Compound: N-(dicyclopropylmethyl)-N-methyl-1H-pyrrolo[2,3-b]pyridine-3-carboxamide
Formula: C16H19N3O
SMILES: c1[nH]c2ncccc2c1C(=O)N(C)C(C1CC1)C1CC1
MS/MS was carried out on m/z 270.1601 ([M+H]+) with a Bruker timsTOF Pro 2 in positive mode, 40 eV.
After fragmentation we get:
67.0545;4
92.0499;3
93.0697;2
95.0857;3
117.0447;4
118.0529;29
119.0607;100
124.1120;3
131.0600;6
132.0676;3
145.0399;23
147.0556;20
174.0667;9
176.0823;63
CCS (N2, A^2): 169.9
